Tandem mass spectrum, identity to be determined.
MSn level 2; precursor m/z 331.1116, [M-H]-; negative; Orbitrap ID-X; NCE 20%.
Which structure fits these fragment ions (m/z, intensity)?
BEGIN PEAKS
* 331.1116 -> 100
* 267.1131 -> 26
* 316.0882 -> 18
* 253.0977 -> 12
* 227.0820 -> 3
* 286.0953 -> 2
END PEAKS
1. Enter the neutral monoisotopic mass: 332.1195
2. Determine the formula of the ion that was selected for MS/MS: C17H19N2O3S-
3. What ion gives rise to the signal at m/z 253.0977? C15H13N2O2-
4. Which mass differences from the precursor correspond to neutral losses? CH3 (a methyl radical) to 316.0882
5. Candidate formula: C17H20N2O3S
6. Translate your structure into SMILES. Cc1[nH]c(=O)c(C(=O)NC(C)C[S+](C)[O-])cc1-c1ccccc1
